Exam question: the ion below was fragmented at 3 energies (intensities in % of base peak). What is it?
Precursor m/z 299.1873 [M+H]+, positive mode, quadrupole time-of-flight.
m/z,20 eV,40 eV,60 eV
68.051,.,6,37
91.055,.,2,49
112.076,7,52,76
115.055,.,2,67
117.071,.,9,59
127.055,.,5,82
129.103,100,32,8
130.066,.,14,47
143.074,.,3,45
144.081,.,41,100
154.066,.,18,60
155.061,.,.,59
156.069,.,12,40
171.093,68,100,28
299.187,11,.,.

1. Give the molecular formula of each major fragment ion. 171.093 C11H11N2+; 156.069 C10H8N2+; 155.061 C10H7N2+; 154.066 C11H8N+; 129.103 C6H13N2O+; 112.076 C6H10NO+; 91.055 C7H7+; 68.051 C4H6N+
2. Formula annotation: C17H22N4O
3. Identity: 2-(1-{[5-(3-methylphenyl)-1H-pyrazol-4-yl]methyl}pyrrolidin-3-yl)acetamide
4. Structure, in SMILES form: Cc1cccc(-c2[nH]ncc2CN2CCC(CC(N)=O)C2)c1
